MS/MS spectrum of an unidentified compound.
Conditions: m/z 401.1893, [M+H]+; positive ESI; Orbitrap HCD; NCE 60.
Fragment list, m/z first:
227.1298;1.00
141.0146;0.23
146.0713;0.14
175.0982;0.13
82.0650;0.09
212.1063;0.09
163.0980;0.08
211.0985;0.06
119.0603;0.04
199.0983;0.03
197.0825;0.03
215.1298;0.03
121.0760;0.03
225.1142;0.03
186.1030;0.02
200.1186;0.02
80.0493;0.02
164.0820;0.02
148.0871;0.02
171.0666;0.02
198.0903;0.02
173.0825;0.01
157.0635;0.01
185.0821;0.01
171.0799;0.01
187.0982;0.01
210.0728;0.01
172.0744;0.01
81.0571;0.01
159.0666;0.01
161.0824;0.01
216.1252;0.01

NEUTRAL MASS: 400.1823
PRECURSOR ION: C20H23F2N6O+
FRAGMENTS: 175.0982 C9H11N4+; 163.0980 C8H11N4+; 146.0713 C8H8N3+; 141.0146 C7H3F2O+; 82.0650 C5H8N+
FORMULA: C20H22F2N6O
RDBE: 12
CLASS: Benzene and substituted derivatives / Benzoic acids and derivatives
GROUPS: amide; primary amine; aniline nitrogen; benzene ring; pyrrolidine; pyrimidine; aryl fluoride
SMILES: c1cc(F)cc(F)c1C(=O)NCC1(N)CCN(c2ncnc3[nH]cc(CC)c23)C1
